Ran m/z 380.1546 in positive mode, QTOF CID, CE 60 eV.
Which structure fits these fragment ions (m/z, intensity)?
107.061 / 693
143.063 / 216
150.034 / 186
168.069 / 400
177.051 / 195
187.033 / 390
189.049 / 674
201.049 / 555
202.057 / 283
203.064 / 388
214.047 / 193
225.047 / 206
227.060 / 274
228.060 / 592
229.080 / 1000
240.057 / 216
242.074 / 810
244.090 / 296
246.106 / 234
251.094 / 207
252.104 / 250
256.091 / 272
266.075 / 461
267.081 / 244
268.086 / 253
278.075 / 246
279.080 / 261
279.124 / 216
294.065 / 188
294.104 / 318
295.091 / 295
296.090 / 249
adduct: [M+H]+
precursor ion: C20H22N5OS+
formula: C20H21N5OS
smiles: Cc1nc(O)c2c(n1)CN(c1nc(C3CC3)nc3sc4c(c13)CCCC4)C2
